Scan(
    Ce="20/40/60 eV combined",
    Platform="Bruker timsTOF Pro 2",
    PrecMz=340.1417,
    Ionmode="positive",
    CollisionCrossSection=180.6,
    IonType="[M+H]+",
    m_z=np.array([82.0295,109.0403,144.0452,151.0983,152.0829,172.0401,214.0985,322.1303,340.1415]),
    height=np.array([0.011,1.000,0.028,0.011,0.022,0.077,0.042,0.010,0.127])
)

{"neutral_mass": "339.1331", "candidate_formulas": "C10H22F4N3O3P (+2.7 ppm), C17H17N5O3 (+3.8 ppm), C8H20F3N5O6 (-6.3 ppm); 46 CHNOPSFCl formulas within 10 ppm", "formula": "C17H17N5O3", "fragments": "214.0985 C12H12N3O+, 172.0401 C10H6NO2+, 109.0403 C5H5N2O+", "name": "3-[(1,3-benzoxazol-2-yl)methyl]-4-(1-methyl-1H-pyrazole-4-carbonyl)piperazin-2-one", "smiles": "Cn1cc(C(=O)N2CCNC(=O)C2Cc2nc3ccccc3o2)cn1"}
